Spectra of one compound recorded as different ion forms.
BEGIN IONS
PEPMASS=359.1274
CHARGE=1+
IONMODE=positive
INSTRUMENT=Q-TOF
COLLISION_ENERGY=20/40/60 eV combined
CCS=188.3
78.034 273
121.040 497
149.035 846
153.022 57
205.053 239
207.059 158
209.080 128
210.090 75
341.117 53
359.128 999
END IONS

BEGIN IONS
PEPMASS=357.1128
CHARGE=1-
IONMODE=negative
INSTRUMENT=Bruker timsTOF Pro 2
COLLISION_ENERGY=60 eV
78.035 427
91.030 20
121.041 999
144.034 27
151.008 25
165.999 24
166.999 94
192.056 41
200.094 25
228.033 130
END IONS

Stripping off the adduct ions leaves 358.1201 from 359.1274 as [M+H]+, 358.1201 from 357.1128 as [M-H]-.
Formula: C18H19ClN4O2
Fragments: from the [M-H]- precursor, 228.033 C12H7ClN3-, 192.056 C12H6N3-, 121.041 C6H5N2O-, 78.035 C5H4N-
Smiles: NC(=O)c1ccc(C(=O)Nc2cc(Cl)ccc2N2CCCCC2)cn1
